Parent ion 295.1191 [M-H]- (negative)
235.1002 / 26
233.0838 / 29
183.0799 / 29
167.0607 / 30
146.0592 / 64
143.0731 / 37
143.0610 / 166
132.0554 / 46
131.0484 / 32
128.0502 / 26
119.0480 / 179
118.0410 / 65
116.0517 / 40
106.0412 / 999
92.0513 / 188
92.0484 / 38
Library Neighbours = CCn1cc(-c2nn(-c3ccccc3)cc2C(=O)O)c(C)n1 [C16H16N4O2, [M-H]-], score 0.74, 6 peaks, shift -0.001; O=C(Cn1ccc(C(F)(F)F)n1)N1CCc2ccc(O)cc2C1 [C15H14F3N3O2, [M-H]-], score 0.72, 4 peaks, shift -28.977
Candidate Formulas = C9H13FN10O (+2.0 ppm), C12H21FO7 (-2.5 ppm), C16H16N4O2 (-3.2 ppm), C10H21ClN4O4 (+4.2 ppm); 29 CHNOPSFCl formulas within 10 ppm
Formula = C16H16N4O2
Fragments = 143.0610 C9H7N2-; 92.0513 C6H6N-
Smiles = CCn1ncc(-c2nn(-c3ccccc3)cc2C(=O)O)c1C
Instrument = Bruker timsTOF Pro 2
Collision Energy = 60 eV
Ccs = 178.8
